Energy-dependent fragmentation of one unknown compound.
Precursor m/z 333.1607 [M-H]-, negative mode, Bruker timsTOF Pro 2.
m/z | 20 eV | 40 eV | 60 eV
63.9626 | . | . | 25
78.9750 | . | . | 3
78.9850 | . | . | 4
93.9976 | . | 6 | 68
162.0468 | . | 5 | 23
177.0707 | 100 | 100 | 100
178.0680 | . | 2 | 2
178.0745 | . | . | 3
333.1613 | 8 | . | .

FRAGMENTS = 177.0707 C6H13N2O2S-; 162.0468 C5H10N2O2S-; 93.9976 CH4NO2S-; 63.9626 O2S-
FORMULA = C13H26N4O4S
SMILES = CS(=O)(=O)NC1CCCN(C(=O)NCCN2CCOCC2)C1
